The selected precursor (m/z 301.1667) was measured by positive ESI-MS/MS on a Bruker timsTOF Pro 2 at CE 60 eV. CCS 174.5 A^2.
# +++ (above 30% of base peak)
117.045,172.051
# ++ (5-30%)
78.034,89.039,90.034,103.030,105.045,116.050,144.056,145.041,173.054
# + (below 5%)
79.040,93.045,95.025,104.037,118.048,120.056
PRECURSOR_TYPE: [M+H]+
Anyone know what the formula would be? C16H20N4O2
Propose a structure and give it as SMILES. CCC1(CO)CCCN1C(=O)c1cnn(-c2cccnc2)c1
